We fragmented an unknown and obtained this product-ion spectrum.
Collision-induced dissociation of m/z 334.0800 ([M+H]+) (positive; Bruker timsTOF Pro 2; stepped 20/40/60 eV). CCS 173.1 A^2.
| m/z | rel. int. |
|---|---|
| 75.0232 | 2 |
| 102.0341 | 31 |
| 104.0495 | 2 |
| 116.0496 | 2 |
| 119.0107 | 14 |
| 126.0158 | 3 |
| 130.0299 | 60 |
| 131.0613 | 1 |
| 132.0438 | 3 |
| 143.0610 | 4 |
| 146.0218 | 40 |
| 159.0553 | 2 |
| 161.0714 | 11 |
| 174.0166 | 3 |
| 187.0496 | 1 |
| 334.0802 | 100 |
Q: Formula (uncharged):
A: C16H10F3N3O2
Q: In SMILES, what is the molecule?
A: c12ccccc1c(C(=O)Nc1ccc(F)c(F)c1F)nn(C)c2=O
